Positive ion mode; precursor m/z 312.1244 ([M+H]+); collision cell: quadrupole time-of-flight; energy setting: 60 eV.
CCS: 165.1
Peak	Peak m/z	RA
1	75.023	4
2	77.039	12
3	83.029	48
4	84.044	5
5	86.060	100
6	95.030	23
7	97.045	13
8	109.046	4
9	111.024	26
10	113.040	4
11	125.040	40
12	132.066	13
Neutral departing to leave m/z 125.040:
C8H13NO4
Molecular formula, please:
C15H18FNO5
Number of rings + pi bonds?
7
Moieties:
carboxylic acid, amide, benzene ring, morpholine, aryl fluoride
Elucidated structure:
Fc1ccccc1OC(CC)C(=O)N1CCOC(C(=O)O)C1
